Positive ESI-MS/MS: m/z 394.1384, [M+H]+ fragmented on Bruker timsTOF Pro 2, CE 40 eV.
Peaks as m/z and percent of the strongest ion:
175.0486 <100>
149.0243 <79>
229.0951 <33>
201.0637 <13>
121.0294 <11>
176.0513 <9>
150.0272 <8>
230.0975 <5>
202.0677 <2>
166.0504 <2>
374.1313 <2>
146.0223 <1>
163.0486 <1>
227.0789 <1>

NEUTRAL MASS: 393.1300
PRECURSOR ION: C19H19F3N3O3+
FORMULA: C19H18F3N3O3
RDBE: 11
GROUPS: carboxylic acid; amide; aniline nitrogen; benzene ring; pyridine; piperidine; trifluoromethyl
SMILES: O=C(O)c1cccc(C(=O)NC2CCN(c3ccc(C(F)(F)F)cn3)CC2)c1
